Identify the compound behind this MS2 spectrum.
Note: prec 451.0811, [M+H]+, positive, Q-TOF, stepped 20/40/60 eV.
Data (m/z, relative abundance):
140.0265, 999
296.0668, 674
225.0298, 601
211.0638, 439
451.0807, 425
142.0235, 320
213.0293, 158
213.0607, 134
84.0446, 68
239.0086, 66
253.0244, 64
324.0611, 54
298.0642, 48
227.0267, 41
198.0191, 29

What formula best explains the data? C20H17ClF2N4O2S. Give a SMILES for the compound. CN(CC(=O)Nc1nc(-c2cc(F)ccc2F)cs1)CC(=O)Nc1ccccc1Cl. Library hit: 2-({[(2-chlorophenyl)carbamoyl]methyl}(methyl)amino)-N-[4-(2,5-difluorophenyl)-1,3-thiazol-2-yl]acetamide.
